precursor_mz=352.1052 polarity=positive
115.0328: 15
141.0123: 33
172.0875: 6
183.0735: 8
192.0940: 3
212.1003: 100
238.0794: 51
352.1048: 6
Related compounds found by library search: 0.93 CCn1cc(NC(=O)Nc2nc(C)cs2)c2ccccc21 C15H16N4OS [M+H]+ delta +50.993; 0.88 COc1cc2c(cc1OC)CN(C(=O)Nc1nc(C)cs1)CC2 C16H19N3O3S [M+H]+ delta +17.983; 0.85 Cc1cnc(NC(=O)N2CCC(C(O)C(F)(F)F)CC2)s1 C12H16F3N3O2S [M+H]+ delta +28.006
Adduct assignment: [M+H]+
So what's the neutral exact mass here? 351.0965
Proposed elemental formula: C15H15F2N5OS
Major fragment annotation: 238.0794 C11H10F2N3O+; 212.1003 C10H12F2N3+; 183.0735 C9H9F2N2+; 141.0123 C5H5N2OS+; 115.0328 C4H7N2S+
Annotated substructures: urea; benzene ring; imidazole; thiazole
Structure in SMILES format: Cc1csc(NC(=O)NCCc2nc3ccccc3n2C(F)F)n1
Instrument: Bruker timsTOF Pro 2
Energy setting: 20 eV
CCS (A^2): 179.0
